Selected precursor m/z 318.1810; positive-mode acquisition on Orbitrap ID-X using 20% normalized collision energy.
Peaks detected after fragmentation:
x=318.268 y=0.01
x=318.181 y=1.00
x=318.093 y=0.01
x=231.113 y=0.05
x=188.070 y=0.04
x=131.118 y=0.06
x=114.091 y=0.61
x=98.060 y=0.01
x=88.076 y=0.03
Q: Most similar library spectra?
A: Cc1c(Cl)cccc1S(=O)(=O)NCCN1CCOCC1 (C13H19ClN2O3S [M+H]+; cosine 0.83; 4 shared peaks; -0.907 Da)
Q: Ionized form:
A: [M+H]+
Q: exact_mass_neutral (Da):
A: 317.1739
Q: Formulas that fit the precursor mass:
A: C17H23N3O3 (-0.7 ppm), C9H25ClFN7O2 (-1.6 ppm), C12H23F4N3O2 (+3.4 ppm), C17H26ClF2N (+4.9 ppm); 14 CHNOPSFCl formulas within 5 ppm
Q: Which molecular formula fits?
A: C17H23N3O3
Q: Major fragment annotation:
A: 231.113 C13H15N2O2+, 131.118 C6H15N2O+, 114.091 C6H12NO+
Q: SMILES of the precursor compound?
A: Cc1ccc(N2C(=O)CC(NCCN3CCOCC3)C2=O)cc1
